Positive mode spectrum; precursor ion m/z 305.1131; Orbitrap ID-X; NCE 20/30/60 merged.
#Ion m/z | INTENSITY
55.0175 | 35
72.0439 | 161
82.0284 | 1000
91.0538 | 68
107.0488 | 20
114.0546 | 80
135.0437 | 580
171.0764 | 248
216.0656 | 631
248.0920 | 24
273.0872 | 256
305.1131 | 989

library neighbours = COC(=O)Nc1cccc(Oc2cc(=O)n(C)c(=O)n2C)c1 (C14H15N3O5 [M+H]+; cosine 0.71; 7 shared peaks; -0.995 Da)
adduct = [M+H]+
formula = C15H16N2O5
neutral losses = CH4O (methanol) to 273.0872
smiles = COC(=O)c1cc(C)ccc1Oc1cc(=O)n(C)c(=O)n1C
